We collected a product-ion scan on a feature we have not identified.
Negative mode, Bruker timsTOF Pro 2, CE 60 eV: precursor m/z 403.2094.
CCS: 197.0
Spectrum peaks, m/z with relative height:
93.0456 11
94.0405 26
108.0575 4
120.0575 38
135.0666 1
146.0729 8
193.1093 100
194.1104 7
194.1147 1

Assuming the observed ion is [M+HCOO]-, M is 403.2094 - 44.9982 = 358.2112 Da.
Elemental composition C18H26N6O2 (-1.5 ppm, RDBE 9), picked from 41 formulas within 10 ppm.
Proposed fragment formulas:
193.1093 C9H13N4O-, loss of C10H14N2O3
146.0729 C8H8N3-, loss of C11H19N3O4
120.0575 C6H6N3-, loss of C13H21N3O4
94.0405 C4H4N3-, loss of C15H23N3O4
93.0456 C5H5N2-, loss of C14H22N4O4
Substructure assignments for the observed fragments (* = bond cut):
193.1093 *NC1CCOCC1Nc1ccncn1
120.0575 *CC(*)Nc1ccncn1
94.0405 *Nc1ccncn1
93.0456 *c1c(C)nn(*)c1C
Spectrum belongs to 2-(1-ethyl-3,5-dimethyl-1H-pyrazol-4-yl)-N-[(3S,4S)-3-[(pyrimidin-4-yl)amino]oxan-4-yl]acetamide (C18H26N6O2); structure given as CCn1nc(C)c(CC(=O)NC2CCOCC2Nc2ccncn2)c1C.
